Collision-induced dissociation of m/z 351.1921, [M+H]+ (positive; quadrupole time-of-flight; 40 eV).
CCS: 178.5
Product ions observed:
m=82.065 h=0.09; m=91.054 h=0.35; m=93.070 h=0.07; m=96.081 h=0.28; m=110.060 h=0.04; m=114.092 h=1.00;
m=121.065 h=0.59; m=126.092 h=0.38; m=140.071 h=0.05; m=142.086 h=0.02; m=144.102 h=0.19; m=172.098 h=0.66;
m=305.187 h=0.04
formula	C18H26N2O5
smiles	COCC1(C(=O)O)CCCN1CC(=O)N(C)Cc1ccccc1OC
